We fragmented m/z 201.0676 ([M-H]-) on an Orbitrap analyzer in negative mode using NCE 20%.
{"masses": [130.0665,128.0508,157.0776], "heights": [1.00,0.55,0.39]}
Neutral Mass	202.0742
Candidate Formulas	C6H13F3N2S (-1.4 ppm), C11H10N2O2 (+3.2 ppm), C9H15O3P (-5.0 ppm); 4 CHNOPSFCl formulas within 5 ppm
Formula	C11H10N2O2
Neutral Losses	CO2 (carbon dioxide) to 157.0776
Smiles	C(C(=O)O)c1cnn(-c2ccccc2)c1
Name	(1-phenyl-1H-pyrazol-4-yl)acetic acid
